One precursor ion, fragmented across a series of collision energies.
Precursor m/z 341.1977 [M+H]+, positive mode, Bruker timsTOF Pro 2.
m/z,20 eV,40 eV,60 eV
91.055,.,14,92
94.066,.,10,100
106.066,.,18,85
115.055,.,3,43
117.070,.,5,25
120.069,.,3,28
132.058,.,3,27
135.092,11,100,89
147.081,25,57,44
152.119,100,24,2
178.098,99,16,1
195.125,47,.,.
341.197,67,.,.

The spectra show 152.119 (C8H14N3+) as the strongest signal at low energy, with 94.066 (C6H8N+) taking its place at high energy.
1. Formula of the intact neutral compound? C19H24N4O2
2. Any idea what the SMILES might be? COc1cccc2c1CCC2NC(=O)NCc1cccc(N(C)C)n1
